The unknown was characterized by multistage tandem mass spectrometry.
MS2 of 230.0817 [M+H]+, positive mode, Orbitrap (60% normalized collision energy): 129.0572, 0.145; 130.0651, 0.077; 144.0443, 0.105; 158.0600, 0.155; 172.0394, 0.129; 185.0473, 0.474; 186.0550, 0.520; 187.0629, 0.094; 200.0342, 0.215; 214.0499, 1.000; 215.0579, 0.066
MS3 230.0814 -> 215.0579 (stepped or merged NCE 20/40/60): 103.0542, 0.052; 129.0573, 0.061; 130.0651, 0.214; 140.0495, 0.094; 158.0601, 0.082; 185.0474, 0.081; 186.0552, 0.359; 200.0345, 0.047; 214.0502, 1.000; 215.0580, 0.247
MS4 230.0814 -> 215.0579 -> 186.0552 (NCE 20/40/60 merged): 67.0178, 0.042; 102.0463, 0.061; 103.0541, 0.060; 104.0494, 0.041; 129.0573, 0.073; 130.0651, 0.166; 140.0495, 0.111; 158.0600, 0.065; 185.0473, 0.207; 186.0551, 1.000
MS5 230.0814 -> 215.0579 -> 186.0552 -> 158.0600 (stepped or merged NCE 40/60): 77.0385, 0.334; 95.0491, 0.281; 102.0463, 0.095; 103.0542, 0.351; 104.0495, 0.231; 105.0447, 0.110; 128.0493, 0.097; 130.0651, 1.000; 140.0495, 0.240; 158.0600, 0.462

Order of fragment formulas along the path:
C13H12NO3+ -(CH3)-> C12H9NO3+ -(CHO)-> C11H8NO2+ -(CO)-> C10H8NO+
1. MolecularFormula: C13H11NO3
2. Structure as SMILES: COc1ccc2nc3occc3c(OC)c2c1
3. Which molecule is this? Pteleine
4. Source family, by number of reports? Rutaceae
